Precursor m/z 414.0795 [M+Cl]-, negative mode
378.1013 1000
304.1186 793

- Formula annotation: C19H17N5O2S
- Product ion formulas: 378.1013 C19H16N5O2S-
- Class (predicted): Phenylpyridines
- SMILES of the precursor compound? N#Cc1c(N)nc(SCC(N)=O)c(C#N)c1-c1ccc(OCC2CC2)cc1
- Structure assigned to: BAY 60-6583
- Instrument: Orbitrap ID-X
- Collision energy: NCE 20%
